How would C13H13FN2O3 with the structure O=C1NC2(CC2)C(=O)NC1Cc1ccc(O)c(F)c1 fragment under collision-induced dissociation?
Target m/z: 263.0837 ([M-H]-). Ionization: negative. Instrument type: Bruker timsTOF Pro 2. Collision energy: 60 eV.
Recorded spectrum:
65.0147  44; 66.0386  26; 82.0177  999; 89.0389  40; 110.0130  49; 111.0566  43; 123.0193  211; 139.0499  48
CCS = 160.2
